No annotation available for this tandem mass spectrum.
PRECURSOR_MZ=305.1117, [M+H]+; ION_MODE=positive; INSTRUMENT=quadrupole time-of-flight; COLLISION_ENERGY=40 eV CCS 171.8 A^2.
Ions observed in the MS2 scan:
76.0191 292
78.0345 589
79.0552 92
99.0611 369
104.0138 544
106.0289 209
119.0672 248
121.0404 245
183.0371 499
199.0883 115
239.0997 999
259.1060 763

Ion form [M+H]+; neutral M computed as 305.1117 - 1.0073 = 304.1044.
Within 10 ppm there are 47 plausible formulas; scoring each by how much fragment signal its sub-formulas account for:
C13H15F3N2O3 +3.1 ppm, 100%
C13H18F2N2O2S -4.2 ppm, 100%
C16H14F2N2O2 +6.9 ppm, 100%
The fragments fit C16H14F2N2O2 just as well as C13H15F3N2O3, but the true formula is C13H15F3N2O3 (+3.1 ppm, RDBE 6).
Fragment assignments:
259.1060 C12H14F3N2O+, loss of formic acid (or H2O + CO) (CH2O2)
119.0672 C6H9F2+, loss of C7H7FN2O3
106.0289 C6H4NO+, loss of C7H12F3NO2
99.0611 C6H8F+, loss of C7H8F2N2O3
Final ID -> CCC(C)C(NC(=O)c1ccnc(C(=O)O)c1)C(F)(F)F | C13H15F3N2O3
